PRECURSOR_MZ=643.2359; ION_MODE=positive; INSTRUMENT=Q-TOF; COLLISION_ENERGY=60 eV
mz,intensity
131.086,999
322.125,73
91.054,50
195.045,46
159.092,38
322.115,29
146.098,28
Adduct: [2M+H]+
Neutral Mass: 321.1147
Formula: C15H19N3O3S
Fragments: 131.086 C10H11+, 91.054 C7H7+
Groups: sulfonamide; benzene ring
Smiles: c12cccc(S(=O)(=O)Nc3nnc(CCC)o3)c1CCCC2
